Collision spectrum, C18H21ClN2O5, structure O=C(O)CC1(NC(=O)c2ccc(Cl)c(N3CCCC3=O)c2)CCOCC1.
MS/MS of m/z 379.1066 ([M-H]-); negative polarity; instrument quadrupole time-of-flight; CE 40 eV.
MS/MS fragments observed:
111.0451	7 "C6H7O2-"
141.0555	4 "C7H9O3-"
194.0379	13 "C10H9ClNO-"
219.0333	7 "C11H8ClN2O-"
237.0434	100 "C11H10ClN2O2-"
289.0746	16 "C15H14ClN2O2-"
335.1140	7 "C17H20ClN2O3-"
Ion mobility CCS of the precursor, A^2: 192.9
